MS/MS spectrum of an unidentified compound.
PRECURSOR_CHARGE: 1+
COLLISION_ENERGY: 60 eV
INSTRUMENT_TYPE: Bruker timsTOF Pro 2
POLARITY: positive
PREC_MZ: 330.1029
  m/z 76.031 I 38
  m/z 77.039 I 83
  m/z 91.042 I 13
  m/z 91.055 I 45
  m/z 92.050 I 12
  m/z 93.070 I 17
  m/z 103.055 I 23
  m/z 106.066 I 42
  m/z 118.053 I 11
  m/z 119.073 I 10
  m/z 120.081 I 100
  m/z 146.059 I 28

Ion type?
[M+H]+
Suggest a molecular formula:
C15H15N5O2S
Structure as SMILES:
Cc1cccc(C)c1NS(=O)(=O)c1cccc(-n2cnnn2)c1
